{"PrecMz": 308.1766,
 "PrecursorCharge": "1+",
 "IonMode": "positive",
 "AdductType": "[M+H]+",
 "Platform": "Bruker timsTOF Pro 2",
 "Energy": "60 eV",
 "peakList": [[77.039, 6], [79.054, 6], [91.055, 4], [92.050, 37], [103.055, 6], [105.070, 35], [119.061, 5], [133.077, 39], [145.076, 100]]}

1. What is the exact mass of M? 307.1685
2. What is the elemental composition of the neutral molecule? C19H21N3O
3. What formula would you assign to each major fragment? 145.076 C9H9N2+, 133.077 C8H9N2+, 105.070 C8H9+, 92.050 C6H6N+, 77.039 C6H5+
4. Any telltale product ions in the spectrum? 91.055 = benzyl/tropylium, 77.039 = phenyl
5. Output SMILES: CC(CC(=O)NCCc1nc2ccccc2[nH]1)c1ccccc1
